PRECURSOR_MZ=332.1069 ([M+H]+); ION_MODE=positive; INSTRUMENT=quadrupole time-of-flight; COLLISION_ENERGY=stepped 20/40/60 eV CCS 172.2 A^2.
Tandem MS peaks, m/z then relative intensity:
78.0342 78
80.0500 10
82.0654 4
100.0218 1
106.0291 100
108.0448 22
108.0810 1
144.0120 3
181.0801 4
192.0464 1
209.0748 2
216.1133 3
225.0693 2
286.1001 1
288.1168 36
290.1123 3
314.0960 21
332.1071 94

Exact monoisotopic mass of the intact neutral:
331.0991
Composition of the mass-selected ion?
C16H18N3O3S+
For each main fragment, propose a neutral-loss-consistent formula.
314.0960 C16H16N3O2S+, 288.1168 C15H18N3OS+, 108.0448 C6H6NO+, 106.0291 C6H4NO+, 78.0342 C5H4N+
m/z 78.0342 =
C5H4N+
From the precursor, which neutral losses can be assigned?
H2O (water) to 314.0960; CO2 (carbon dioxide) to 288.1168
Formula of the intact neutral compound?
C16H17N3O3S
Degrees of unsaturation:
10
Contained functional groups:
carboxylic acid; amide; pyridine; piperidine; thiazole
Name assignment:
4-methyl-2-[1-(pyridine-3-carbonyl)piperidin-4-yl]-1,3-thiazole-5-carboxylic acid
Q: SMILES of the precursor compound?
Cc1nc(C2CCN(C(=O)c3cccnc3)CC2)sc1C(=O)O
